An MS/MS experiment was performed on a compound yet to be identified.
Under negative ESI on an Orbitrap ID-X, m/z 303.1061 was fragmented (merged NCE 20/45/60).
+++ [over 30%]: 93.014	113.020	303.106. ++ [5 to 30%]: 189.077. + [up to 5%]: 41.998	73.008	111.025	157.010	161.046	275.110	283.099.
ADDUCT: [M-H]-
FORMULA: C15H14F2N4O
SMILES: O=C(Nc1cnc(N2CCCC2)nc1)c1cc(F)cc(F)c1
NAME: 3,5-DIFLUORO-N-[2-(PYRROLIDIN-1-YL)PYRIMIDIN-5-YL]BENZAMIDE
